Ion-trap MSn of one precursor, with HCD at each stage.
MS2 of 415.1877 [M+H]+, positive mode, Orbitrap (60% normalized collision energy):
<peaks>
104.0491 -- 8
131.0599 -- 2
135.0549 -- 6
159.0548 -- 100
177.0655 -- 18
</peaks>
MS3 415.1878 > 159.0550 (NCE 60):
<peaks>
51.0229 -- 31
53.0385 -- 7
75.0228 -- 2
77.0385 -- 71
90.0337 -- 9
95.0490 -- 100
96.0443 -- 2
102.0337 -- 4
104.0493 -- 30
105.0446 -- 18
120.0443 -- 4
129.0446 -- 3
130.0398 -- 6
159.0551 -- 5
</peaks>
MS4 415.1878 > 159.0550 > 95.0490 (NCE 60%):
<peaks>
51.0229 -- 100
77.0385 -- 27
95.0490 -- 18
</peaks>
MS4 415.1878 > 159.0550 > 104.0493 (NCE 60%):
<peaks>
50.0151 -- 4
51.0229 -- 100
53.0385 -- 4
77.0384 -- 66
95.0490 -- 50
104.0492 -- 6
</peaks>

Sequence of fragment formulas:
C23H23N6O2+ -(C14H16N4O)-> C9H7N2O+ -(C2HNO)-> C7H6N+
Q: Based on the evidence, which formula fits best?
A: C23H22N6O2
Q: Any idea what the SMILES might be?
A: Cc1cc(NC(=O)c2nn(C)c3ccccc23)ccc1NC(=O)c1cnn2c1CCC2
